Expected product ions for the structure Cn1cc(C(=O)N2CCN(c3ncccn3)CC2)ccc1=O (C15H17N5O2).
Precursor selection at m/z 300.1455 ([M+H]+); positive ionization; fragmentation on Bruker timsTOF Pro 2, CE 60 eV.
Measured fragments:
68.0497 [8] <C4H6N+>
78.0336 [4] <C5H4N+>
79.0180 [10] <C5H3O+>
79.0290 [6] <C4H3N2+>
80.0496 [32] <C5H6N+>
84.0448 [6] <C4H6NO+>
95.0130 [100]
108.0444 [75] <C6H6NO+>
110.0603 [7] <C6H8NO+>
136.0396 [86] <C7H6NO2+>
138.0551 [8] <C7H8NO2+>
148.0867 [6] <C8H10N3+>
